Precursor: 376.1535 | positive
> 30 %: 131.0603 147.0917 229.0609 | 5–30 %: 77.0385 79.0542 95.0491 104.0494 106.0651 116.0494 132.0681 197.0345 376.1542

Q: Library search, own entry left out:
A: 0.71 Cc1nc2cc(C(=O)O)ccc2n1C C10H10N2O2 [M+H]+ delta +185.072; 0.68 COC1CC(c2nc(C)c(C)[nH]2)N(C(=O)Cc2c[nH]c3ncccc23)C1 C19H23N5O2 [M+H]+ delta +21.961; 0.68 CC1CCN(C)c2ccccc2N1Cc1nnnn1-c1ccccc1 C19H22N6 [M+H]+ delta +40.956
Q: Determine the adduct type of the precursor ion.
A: [M]+
Q: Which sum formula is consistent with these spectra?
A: C21H20N4O3
Q: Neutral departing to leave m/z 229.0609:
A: C9H11N2
Q: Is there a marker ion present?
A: 77.0385 = phenyl
Q: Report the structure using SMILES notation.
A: COC(=O)c1cc(C(=O)N2CCN(C)c3ccccc32)n(-c2ccccc2)n1
Q: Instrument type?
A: Orbitrap ID-X, MSn scans merged into one pseudo-MS2
Q: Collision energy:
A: stepped or merged NCE 20/30/40/60
